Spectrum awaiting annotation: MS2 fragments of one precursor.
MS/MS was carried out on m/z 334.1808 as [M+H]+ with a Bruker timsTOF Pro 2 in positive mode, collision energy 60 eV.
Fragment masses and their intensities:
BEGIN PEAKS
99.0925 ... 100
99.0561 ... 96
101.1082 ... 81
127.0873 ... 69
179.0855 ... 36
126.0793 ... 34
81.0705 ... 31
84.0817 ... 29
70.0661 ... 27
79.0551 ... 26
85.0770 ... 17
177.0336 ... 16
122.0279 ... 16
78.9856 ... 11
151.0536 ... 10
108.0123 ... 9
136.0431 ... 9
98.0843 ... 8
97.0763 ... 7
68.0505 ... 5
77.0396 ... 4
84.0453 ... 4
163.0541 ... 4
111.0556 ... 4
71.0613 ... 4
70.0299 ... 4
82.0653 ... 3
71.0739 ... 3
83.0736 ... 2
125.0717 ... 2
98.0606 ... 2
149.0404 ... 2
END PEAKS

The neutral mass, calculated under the [M+H]+ assumption, is 334.1808 - 1.0073 = 333.1735 Da.
31 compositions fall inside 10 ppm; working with C14H27N3O4S (+3.9 ppm; RDBE 3).
Fragment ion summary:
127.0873 C6H11N2O+, loss of C8H17NO3S
126.0793 C6H10N2O+, loss of C8H18NO3S
101.1082 C5H13N2+, loss of C9H15NO4S
99.0925 C5H11N2+, loss of C9H17NO4S
99.0561 C4H7N2O+, loss of C10H21NO3S
84.0817 C5H10N+, loss of C9H18N2O4S
81.0705 C6H9+, loss of C8H19N3O4S
These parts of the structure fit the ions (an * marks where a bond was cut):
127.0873 *C(=O)N1CCCN(*)CC1
126.0793 *C(=O)N1CCCN(*)CC1
101.1082 *N1CCCN(*)CC1
99.0925 *N1CCCN(*)CC1
The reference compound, COC1(C(C)NC(=O)N2CCCN(S(C)(=O)=O)CC2)CCC1, has the formula C14H27N3O4S.
